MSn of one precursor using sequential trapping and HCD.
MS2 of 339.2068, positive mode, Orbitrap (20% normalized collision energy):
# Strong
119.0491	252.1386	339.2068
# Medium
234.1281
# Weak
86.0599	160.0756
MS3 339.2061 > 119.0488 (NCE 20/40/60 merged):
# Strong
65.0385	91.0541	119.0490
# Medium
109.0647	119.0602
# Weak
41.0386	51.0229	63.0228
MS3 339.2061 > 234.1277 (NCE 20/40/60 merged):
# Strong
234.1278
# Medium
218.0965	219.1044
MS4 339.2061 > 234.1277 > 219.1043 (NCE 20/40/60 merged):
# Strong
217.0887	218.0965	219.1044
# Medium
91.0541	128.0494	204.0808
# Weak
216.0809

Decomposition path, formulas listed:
C21H27N2O2+ -(C13H20N2O)-> C8H7O+
C21H27N2O2+ -(C4H11NO2)-> C17H16N+ -(CH3)-> C16H13N+
Adduct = [M+H]+
Formula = C21H26N2O2
Smiles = CC(C)c1ccccc1NC(=O)c1ccc(CN2CCOCC2)cc1
